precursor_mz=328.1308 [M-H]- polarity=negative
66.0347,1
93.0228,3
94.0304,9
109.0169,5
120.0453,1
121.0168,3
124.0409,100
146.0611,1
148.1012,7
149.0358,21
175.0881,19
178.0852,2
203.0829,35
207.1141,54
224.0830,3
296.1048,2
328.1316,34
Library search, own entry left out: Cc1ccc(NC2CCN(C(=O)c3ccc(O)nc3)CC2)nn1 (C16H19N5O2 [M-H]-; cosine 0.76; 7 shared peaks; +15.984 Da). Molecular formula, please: C17H19N3O4. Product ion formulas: 207.1141 C11H15N2O2-; 203.0829 C11H11N2O2-; 124.0409 C6H6NO2-. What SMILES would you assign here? COC(=O)c1cccn1C1CCN(C(=O)c2ccc(O)nc2)CC1. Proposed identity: methyl 1-[1-(6-hydroxypyridine-3-carbonyl)piperidin-4-yl]-1H-pyrrole-2-carboxylate. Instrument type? Bruker timsTOF Pro 2. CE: 40 eV. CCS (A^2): 189.9.
